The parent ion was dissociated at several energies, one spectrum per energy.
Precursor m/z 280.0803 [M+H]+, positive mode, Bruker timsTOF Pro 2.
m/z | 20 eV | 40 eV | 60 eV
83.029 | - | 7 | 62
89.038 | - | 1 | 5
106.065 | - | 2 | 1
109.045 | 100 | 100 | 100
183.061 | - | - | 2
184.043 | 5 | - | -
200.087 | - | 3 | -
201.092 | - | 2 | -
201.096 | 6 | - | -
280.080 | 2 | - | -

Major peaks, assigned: 109.045 C7H6F+
Elemental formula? C14H14FNO2S
Tentative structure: CS(=O)(=O)c1cccc(NCc2cccc(F)c2)c1
